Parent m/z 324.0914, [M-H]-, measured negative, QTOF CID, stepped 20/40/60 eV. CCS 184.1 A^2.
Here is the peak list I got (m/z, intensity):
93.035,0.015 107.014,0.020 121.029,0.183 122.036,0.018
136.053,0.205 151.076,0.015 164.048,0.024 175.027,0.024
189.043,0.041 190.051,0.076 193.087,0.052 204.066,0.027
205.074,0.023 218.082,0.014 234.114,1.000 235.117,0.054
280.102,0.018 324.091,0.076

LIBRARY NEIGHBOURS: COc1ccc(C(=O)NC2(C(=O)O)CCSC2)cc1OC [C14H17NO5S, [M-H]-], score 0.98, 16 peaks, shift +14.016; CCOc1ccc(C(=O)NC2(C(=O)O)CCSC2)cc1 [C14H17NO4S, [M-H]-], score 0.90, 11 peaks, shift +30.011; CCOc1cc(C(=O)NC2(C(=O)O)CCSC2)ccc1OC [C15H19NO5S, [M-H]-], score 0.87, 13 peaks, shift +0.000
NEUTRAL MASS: 325.0984
FORMULA: C15H19NO5S
FRAGMENTS: 234.114 C13H16NO3-; 136.053 C8H8O2-; 121.029 C7H5O2-
SMILES: C(C)Oc1ccc(C(=O)NC2(C(=O)O)CCSC2)cc1OC
NAME: 3-(4-ethoxy-3-methoxybenzamido)thiolane-3-carboxylic acid
